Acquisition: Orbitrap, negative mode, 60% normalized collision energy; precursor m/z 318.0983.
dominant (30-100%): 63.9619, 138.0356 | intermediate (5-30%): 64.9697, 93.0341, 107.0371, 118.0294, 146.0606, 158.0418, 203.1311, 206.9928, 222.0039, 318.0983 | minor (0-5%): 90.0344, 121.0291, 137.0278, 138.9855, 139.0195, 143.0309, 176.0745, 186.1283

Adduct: [M-H]-
Neutral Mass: 319.1054
Candidate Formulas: C14H19F2NO3S (+0.6 ppm), C12H14ClN9 (-1.5 ppm), C11H20F3NO4S (-2.9 ppm), C9H20ClF2N5OS (+3.3 ppm), C13H18FNO7 (-3.6 ppm); 27 CHNOPSFCl formulas within 5 ppm
Formula: C14H19F2NO3S
Smiles: O=S(=O)(NC1CCCCCC1)c1ccc(OC(F)F)cc1
Name: N-cycloheptyl-4-(difluoromethoxy)benzenesulfonamide
